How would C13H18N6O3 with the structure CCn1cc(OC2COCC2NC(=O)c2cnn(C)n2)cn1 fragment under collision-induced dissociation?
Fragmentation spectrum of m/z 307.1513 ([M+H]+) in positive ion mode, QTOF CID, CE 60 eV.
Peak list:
# over 30%
110.035
# 5 to 30%
83.024,97.040
# up to 5%
80.050,85.040,113.072
Ion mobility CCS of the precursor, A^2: 172.0
